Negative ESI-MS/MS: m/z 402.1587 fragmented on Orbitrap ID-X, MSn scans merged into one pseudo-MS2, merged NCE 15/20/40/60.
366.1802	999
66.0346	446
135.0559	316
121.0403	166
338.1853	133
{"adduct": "[M+Cl]-", "neutral_mass": "367.1896", "formula": "C21H25N3O3", "smiles": "O=C(CC1(Cn2cccc2)CCCCC1)Nc1ccc2c(c1)OCC(=O)N2"}
